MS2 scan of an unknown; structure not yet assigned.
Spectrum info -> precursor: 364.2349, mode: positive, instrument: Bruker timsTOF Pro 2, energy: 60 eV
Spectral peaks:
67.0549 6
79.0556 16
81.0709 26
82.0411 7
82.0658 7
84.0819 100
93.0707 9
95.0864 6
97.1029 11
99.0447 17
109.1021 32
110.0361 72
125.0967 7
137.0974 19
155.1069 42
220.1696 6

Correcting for [M+H]+, the parent compound comes out at 364.2349 - 1.0073 = 363.2276 Da.
Of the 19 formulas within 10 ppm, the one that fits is C18H29N5O3 (+1.6 ppm, RDBE 7).
Annotated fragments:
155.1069 C9H15O2+, loss of C9H15N5O
137.0974 C9H13O+, loss of C9H17N5O2
110.0361 C4H4N3O+, loss of C14H26N2O2
109.1021 C8H13+, loss of C10H17N5O3
99.0447 C5H7O2+, loss of C13H23N5O
97.1029 C7H13+, loss of C11H17N5O3
84.0819 C5H10N+, loss of C13H20N4O3; tetrahydropyridinium (piperidine type)
81.0709 C6H9+, loss of C12H21N5O3
79.0556 C6H7+, loss of C12H23N5O3
Fragment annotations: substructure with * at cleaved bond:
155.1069 *C(=O)C1CCOC(CCC)C1
84.0819 *C1CCN(*)CC1
The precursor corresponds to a C18H29N5O3 species with structure C1CC(C(=O)N2CCC(n3cnc(C(N)=O)c3N)CC2)CC(CCC)O1.
